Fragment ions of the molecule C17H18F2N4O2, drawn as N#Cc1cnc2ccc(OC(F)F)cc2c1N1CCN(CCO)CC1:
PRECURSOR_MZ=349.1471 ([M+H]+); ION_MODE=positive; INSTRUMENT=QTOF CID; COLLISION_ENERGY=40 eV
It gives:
Product m/z = 302.098, 262.080, 252.103, 212.084, 195.080, 194.074, 274.078, 211.089, 248.067, 349.147, 208.088, 276.095
Abundance = 100, 100, 40, 37, 36, 34, 33, 28, 28, 28, 26, 26
